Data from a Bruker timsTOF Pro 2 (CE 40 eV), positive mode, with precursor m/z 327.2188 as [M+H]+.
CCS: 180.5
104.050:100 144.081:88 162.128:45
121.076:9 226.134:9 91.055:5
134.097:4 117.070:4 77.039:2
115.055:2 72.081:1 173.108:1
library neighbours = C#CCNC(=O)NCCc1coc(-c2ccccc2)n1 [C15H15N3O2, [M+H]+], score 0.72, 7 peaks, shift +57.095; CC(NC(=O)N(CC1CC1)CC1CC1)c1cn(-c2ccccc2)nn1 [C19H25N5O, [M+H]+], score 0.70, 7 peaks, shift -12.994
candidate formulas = C19H26N4O (+2.6 ppm), C11H30N6O3S (+4.6 ppm), C16H32F2O2S (+7.4 ppm), C13H31ClN4O3 (+9.4 ppm); 20 CHNOPSFCl formulas within 10 ppm
formula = C19H26N4O
precursor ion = C19H27N4O+
smiles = CCN(CC)C(=O)C(c1ccccc1)N1CC(n2cc(C)cn2)C1
name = N,N-diethyl-2-[3-(4-methyl-1H-pyrazol-1-yl)azetidin-1-yl]-2-phenylacetamide
